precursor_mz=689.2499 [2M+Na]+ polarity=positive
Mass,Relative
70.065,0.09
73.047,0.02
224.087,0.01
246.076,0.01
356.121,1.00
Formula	C14H18F3N3O3
Diagnostic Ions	70.065 = pyrrolinium (proline/pyrrolidine immonium)
Smiles	O=C(CCOCC(F)(F)F)N1CCCC1c1noc(C2CC2)n1
Instrument	Bruker timsTOF Pro 2
Collision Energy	60 eV
Ccs	242.3
